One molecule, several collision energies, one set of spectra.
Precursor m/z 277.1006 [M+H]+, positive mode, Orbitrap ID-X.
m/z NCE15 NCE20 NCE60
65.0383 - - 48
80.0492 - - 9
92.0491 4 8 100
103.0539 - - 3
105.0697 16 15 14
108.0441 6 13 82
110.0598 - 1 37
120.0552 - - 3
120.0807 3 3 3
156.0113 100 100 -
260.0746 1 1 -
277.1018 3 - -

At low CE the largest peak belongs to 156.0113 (C6H6NO2S+); by high CE, 92.0491 (C6H6N+) is largest.
Determine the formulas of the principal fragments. 156.0113 C6H6NO2S+; 105.0697 C8H9+; 92.0491 C6H6N+. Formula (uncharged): C14H16N2O2S. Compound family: Benzenesulfonamides. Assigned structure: Nc1ccc(S(=O)(=O)NCCc2ccccc2)cc1.
